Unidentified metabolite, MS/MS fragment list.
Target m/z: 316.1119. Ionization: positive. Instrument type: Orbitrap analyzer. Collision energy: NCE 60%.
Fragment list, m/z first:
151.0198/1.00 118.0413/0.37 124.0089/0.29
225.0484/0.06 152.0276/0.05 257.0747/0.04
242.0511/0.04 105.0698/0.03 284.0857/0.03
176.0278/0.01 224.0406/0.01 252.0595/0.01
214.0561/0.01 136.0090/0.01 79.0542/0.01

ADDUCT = [M+H]+
NEUTRAL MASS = 315.1041
FORMULA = C16H17N3O2S
RDBE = 10
SMILES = c12ccsc1c(NCC(OC)c1ccccc1OC)ncn2
